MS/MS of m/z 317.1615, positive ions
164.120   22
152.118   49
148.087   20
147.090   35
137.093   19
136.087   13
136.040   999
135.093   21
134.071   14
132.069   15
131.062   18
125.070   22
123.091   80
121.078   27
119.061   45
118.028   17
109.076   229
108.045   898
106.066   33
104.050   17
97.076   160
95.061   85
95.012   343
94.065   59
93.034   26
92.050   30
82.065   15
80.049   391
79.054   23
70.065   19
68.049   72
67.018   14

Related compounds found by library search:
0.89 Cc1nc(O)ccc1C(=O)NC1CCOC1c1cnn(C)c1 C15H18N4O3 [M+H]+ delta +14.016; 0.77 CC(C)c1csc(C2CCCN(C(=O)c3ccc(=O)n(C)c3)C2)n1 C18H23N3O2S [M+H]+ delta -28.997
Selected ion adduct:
[M+H]+
Calc. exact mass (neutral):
316.1535
Formula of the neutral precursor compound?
C16H20N4O3
Write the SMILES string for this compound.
Cc1nc(O)ccc1C(=O)NC1CCOC1c1cn(C)nc1C
Substance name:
N-[(2R,3S)-2-(1,3-dimethyl-1H-pyrazol-4-yl)oxolan-3-yl]-6-hydroxy-2-methylpyridine-3-carboxamide
MS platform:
Bruker timsTOF Pro 2
Collision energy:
60 eV
Collision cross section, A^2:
180.7
